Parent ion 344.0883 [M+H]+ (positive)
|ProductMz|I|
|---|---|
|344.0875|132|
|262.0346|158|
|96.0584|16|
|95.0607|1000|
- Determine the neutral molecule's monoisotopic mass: 343.0802
- Composition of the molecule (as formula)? C14H15F2N3O3S
- Deduced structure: c1(CN(C)C(=O)CS(=O)(=O)c2ccc(F)c(F)c2)cnn(C)c1
- Compound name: 2-(3,4-difluorobenzenesulfonyl)-N-methyl-N-[(1-methyl-1H-pyrazol-4-yl)methyl]acetamide
- Instrument: Bruker timsTOF Pro 2
- CE: 20 eV
- Collision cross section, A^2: 173.6
